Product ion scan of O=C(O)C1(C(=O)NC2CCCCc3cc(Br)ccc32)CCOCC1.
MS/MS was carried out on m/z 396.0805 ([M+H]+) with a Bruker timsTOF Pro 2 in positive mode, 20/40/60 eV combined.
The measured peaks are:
pic 223.012 / 66.9 "C11H12Br+",
pic 174.077 / 20.8 "C7H12NO4+",
pic 156.066 / 9.9 "C7H10NO3+",
pic 144.094 / 100.0 "C11H12+",
pic 143.087 / 9.3 "C11H11+",
pic 129.071 / 90.2 "C10H9+",
pic 98.060 / 12.7 "C5H8NO+"
